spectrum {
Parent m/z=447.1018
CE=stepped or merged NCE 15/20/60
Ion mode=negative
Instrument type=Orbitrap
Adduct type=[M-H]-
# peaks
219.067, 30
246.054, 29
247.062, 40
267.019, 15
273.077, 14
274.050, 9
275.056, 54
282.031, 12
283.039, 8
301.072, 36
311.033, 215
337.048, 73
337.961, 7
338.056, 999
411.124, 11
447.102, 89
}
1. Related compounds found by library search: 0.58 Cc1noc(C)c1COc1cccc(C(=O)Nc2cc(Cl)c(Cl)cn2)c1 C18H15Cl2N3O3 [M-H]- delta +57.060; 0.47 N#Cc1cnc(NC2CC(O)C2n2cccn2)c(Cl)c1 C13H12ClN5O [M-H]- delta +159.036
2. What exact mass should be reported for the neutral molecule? 448.1102
3. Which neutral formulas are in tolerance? C17H15ClF2N10O (+0.9 ppm), C13H20ClF3N6O6 (+1.3 ppm), C24H18ClFN4O2 (-2.6 ppm), C13H22ClN10O2PS (+3.7 ppm); 167 CHNOPSFCl formulas within 5 ppm
4. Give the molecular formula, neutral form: C24H18ClFN4O2
5. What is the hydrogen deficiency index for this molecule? 17
6. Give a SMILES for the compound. C=CC(=O)Nc1ccc2ncnc(Nc3ccc(OCc4cccc(F)c4)c(Cl)c3)c2c1
7. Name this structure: Allitinib
